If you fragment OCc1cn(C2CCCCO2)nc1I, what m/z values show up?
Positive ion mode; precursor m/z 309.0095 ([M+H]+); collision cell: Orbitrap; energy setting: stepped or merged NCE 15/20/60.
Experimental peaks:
mz[43.0176]=0.05
mz[57.0695]=0.14
mz[67.0538]=0.12
mz[68.0364]=0.15
mz[69.0443]=0.03
mz[85.0644]=0.65
mz[170.9553]=0.03
mz[194.9413]=0.15
mz[206.9415]=0.02
mz[224.9520]=1.00
